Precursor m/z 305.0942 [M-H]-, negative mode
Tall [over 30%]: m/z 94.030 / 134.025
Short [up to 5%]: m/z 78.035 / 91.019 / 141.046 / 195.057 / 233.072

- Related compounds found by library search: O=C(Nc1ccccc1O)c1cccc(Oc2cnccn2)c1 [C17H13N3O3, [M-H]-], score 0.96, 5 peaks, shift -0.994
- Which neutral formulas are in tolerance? C18H14N2O3 (+3.4 ppm), C13H14F4N2O2 (+7.6 ppm), C7H20ClFN6O2S (-8.6 ppm), C18H17ClF2 (+9.1 ppm); 53 CHNOPSFCl formulas within 10 ppm
- Which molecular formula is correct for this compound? C18H14N2O3
- Identify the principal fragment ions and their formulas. 134.025 C7H4NO2-, 94.030 C5H4NO-
- Can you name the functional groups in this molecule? amide; phenol; benzene ring; pyridine
- What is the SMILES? O=C(Nc1ccccc1O)c1cccc(Oc2ccncc2)c1
- Name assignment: N-(2-hydroxyphenyl)-3-(pyridin-4-yloxy)benzamide
- Instrument: Bruker timsTOF Pro 2
- Collision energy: 60 eV
